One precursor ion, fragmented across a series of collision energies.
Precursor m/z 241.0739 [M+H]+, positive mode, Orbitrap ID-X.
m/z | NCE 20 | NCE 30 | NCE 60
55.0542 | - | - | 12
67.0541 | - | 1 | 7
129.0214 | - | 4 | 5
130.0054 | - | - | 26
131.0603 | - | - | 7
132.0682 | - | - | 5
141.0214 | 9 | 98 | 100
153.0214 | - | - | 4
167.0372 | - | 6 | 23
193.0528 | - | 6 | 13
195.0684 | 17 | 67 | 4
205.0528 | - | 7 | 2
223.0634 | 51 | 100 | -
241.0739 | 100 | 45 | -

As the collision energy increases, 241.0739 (C11H14ClN2O2+) gives way to 141.0214 (C6H6ClN2+) as the dominant ion.
1. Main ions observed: 223.0634 C11H12ClN2O+; 195.0684 C10H12ClN2+; 193.0528 C10H10ClN2+; 167.0372 C8H8ClN2+; 141.0214 C6H6ClN2+; 55.0542 C4H7+
2. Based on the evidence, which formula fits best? C11H13ClN2O2
3. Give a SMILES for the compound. C(=O)(O)C1CCN(c2ccc(Cl)cn2)CC1
